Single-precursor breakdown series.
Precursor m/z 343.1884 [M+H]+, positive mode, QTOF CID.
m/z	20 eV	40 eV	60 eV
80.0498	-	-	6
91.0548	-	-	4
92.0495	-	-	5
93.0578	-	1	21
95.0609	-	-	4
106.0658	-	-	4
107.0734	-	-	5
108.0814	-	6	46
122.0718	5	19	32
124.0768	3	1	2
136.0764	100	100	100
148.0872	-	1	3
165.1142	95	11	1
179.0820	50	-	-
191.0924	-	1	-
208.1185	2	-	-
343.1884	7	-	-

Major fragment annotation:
179.0820 C9H11N2O2+; 165.1142 C8H13N4+; 136.0764 C8H10NO+; 122.0718 C6H8N3+; 108.0814 C7H10N+; 93.0578 C6H7N+
Elemental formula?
C17H22N6O2
Identify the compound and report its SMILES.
c1cnc(N2CCN(C(=O)NCc3c(C)cc(C)[nH]c3=O)CC2)nc1
